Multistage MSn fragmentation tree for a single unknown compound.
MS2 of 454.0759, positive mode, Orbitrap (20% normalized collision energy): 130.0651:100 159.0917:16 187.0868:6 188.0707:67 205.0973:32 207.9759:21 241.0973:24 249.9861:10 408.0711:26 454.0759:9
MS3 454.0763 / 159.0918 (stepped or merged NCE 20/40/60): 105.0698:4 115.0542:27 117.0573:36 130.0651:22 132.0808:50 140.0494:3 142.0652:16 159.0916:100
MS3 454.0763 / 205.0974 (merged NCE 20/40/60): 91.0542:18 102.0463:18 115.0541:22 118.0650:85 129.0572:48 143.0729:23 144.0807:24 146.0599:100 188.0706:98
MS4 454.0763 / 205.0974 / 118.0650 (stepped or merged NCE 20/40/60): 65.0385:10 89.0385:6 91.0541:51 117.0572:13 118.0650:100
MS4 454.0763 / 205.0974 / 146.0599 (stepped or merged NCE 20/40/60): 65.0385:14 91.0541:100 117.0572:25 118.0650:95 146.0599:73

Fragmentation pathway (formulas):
C22H21BrN3O3+, minus C12H10BrNO3 gives C10H11N2+
C22H21BrN3O3+, minus C11H8BrNO gives C11H13N2O2+, minus C3H5NO2 gives C8H8N+
C22H21BrN3O3+, minus C11H8BrNO gives C11H13N2O2+, minus C2H5NO gives C9H8NO+
Ion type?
[M+H]+
So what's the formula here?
C22H20BrN3O3
Resolved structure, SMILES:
O=C(CCn1ccc2ccc(Br)cc21)NC(Cc1c[nH]c2ccccc12)C(=O)O
